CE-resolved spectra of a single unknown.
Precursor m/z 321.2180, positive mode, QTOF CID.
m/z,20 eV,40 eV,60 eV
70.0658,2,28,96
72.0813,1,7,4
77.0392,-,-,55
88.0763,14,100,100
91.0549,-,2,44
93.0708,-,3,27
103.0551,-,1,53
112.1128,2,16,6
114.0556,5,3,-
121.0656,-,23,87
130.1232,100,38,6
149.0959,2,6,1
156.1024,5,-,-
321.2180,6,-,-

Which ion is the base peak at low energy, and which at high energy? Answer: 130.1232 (C7H16NO+) and 88.0763 (C4H10NO+), respectively.
Which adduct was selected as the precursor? [M+H]+
Q: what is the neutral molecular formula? C18H28N2O3
What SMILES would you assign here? C1(C)CN(C(=O)NCCc2ccc(OCC)cc2)CCC(C)O1
